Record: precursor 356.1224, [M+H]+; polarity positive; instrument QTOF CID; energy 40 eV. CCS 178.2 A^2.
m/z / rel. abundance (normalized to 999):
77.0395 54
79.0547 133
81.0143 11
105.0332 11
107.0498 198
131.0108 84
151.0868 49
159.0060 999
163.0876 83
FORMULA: C16H16F3N3O3
SMILES: Cc1noc(C2CC(O)C(CNC(=O)c3cc(F)c(F)c(F)c3)C2)n1
